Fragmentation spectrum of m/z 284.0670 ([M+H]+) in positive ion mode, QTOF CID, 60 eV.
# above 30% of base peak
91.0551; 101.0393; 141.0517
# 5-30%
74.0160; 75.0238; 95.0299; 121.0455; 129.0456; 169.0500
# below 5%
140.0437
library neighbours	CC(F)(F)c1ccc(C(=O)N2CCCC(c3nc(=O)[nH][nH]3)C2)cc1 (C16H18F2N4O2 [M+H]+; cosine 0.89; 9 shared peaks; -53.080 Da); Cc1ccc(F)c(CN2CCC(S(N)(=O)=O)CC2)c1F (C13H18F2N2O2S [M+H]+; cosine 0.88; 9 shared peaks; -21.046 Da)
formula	C12H11F2N3OS
fragments	141.0517 C8H7F2+
rdbe	8
smiles	Cc1nsc(NC(=O)c2ccc(C(C)(F)F)cc2)n1
name	4-(1,1-difluoroethyl)-N-(3-methyl-1,2,4-thiadiazol-5-yl)benzamide
